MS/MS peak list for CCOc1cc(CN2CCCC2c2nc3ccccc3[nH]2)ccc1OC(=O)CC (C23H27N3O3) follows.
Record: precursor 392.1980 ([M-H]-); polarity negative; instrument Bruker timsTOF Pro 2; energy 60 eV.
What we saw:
117.046 / 30%
130.054 / 43%
131.062 / 100%
134.025 / 46%
136.041 / 25%
143.061 / 22%
162.056 / 25%
186.104 / 37%
CCS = 198.8
